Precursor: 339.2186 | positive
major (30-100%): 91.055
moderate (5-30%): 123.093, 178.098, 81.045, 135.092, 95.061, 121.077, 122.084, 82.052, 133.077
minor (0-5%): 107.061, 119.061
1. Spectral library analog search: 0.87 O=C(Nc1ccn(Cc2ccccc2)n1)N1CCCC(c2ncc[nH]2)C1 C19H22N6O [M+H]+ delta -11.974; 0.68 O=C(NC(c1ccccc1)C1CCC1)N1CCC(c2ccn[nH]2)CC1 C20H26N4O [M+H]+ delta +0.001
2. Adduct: [M+H]+
3. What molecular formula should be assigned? C20H26N4O
4. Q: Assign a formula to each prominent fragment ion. 178.098 C9H12N3O+; 135.092 C8H11N2+; 123.093 C7H11N2+; 122.084 C7H10N2+; 121.077 C7H9N2+; 95.061 C5H7N2+; 91.055 C7H7+; 81.045 C4H5N2+
5. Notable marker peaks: 91.055 = benzyl/tropylium
6. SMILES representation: O=C(NC(c1ccccc1)C1CCC1)N1CCCC(c2ncc[nH]2)C1
7. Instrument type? Bruker timsTOF Pro 2
8. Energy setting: 60 eV
9. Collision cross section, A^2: 187.3
